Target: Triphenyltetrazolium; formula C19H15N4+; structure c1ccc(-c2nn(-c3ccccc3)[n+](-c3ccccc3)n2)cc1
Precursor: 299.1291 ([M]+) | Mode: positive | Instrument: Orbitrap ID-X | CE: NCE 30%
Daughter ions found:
53.0384 7 | 77.0382 100 | 91.0412 5 | 95.0488 88 | 105.0444 54 | 194.0838 6 | 299.1296 17
